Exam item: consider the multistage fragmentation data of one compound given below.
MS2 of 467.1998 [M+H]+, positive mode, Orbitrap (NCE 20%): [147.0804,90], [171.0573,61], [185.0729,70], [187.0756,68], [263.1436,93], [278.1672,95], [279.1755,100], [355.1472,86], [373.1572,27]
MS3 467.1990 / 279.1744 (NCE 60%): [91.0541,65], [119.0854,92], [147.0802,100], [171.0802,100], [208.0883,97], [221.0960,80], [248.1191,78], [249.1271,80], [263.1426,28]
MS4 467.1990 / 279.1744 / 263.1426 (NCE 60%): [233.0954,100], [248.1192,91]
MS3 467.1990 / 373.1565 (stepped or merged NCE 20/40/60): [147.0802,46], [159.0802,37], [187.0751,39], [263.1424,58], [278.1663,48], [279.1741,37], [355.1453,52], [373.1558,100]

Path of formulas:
C25H33ClFO5+, minus C3H7FO2 gives C22H26ClO3+
Question: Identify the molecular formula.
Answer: C25H32ClFO5
Question: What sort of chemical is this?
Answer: Steroids and steroid derivatives / Pregnane steroids
Question: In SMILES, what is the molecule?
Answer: CC12CC(O)C3(F)C(CCC4=CC(=O)C=CC43C)C1CC(C)C2(OC(=O)CC)C(=O)CCl
Question: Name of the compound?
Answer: Clobetasol propionate
